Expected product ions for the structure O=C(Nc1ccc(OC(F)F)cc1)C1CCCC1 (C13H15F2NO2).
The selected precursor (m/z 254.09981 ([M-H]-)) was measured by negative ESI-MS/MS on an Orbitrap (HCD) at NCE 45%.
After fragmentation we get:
138.03632:100[C7H5FNO-] 134.02504:78[C7H4NO2-] 186.09261:36[C12H12NO-] 254.10008:30[C13H14F2NO2-] 203.09544:22[C12H13NO2-] 158.04256:21[C7H6F2NO-] 234.09378:20[C13H13FNO2-] 118.03012:13[C7H4NO-]
